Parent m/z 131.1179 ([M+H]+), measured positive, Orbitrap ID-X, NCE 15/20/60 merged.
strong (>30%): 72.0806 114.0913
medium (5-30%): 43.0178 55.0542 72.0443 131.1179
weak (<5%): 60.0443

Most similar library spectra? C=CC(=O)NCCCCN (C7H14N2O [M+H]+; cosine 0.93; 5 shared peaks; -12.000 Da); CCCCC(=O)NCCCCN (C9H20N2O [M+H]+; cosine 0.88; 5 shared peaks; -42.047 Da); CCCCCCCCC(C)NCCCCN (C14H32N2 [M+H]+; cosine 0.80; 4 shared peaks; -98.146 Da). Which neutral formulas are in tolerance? C6H14N2O (+0.1 ppm). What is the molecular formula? C6H14N2O. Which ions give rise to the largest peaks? 114.0913 C6H12NO+, 72.0806 C4H10N+, 72.0443 C3H6NO+, 55.0542 C4H7+, 43.0178 C2H3O+. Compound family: Carboximidic acids. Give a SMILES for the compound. CC(=O)NCCCCN. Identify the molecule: N-(4-aminobutyl)acetamide.
